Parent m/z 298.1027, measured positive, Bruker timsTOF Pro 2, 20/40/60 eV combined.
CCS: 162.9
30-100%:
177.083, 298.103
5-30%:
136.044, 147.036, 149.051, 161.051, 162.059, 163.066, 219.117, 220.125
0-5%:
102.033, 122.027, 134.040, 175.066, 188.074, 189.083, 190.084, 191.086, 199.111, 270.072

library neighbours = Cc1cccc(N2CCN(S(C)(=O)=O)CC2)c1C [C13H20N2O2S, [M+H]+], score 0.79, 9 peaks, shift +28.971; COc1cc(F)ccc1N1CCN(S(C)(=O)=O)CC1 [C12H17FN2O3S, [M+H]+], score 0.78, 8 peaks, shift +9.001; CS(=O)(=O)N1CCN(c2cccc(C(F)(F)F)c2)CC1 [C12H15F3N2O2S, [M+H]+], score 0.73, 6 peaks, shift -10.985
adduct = [M+H]+
formula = C13H16FN3O2S
fragments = 177.083 C10H10FN2+; 163.066 C9H8FN2+; 147.036 C8H4FN2+
rdbe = 7
groups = aniline nitrogen, nitrile, sulfonamide, benzene ring, aryl fluoride
smiles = CS(=O)(=O)N1CCCN(c2ccc(C#N)cc2F)CC1
